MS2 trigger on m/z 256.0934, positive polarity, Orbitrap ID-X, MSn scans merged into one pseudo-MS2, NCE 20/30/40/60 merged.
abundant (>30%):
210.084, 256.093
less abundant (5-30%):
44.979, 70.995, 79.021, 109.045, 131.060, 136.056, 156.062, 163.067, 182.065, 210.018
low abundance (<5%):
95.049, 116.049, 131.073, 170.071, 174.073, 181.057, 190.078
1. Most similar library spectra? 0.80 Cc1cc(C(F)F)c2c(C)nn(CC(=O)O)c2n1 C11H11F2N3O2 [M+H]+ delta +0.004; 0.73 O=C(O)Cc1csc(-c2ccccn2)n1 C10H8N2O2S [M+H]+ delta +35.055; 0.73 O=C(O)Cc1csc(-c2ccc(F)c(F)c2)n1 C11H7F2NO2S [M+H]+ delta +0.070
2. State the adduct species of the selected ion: [M+Na]+
3. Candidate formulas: C7H16N5O2P (+0.1 ppm), C8H15F4NO2 (+1.2 ppm), C13H15NO3 (-4.4 ppm); 6 CHNOPSFCl formulas within 5 ppm
4. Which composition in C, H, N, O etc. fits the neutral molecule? C13H15NO3
5. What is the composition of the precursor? C13H15NNaO3+
6. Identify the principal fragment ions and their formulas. 131.073 C9H9N+, 116.049 C8H6N+, 95.049 C6H7O+
7. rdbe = 7
8. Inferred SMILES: Cc1ccc(C(=O)O)cc1NC(=O)C1CCC1
